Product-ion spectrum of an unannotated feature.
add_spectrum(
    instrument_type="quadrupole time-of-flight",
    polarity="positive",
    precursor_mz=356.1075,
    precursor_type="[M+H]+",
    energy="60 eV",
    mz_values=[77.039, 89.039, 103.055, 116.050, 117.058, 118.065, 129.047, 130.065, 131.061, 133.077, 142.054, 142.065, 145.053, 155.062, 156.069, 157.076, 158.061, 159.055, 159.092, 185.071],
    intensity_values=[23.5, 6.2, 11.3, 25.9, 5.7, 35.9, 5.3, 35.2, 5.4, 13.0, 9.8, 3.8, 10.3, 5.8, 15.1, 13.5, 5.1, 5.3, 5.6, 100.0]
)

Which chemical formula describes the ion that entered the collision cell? C18H18N3O3S+
Annotated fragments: 185.071 C11H9N2O+, 159.092 C10H11N2+, 157.076 C10H9N2+, 77.039 C6H5+
Molecular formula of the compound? C18H17N3O3S
Predicted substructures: amide, benzene ring, pyrazole
SMILES: Cc1c(C(=O)Nc2cccc(S(C)(=O)=O)c2)cnn1-c1ccccc1
